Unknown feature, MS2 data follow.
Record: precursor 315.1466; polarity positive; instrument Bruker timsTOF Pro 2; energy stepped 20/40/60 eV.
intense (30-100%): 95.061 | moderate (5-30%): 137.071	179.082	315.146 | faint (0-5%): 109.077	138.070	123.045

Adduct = [M+H]+
Formula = C16H18N4O3
Smiles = COc1ccc(-c2noc(CCc3cnn(C)c3)n2)c(OC)c1
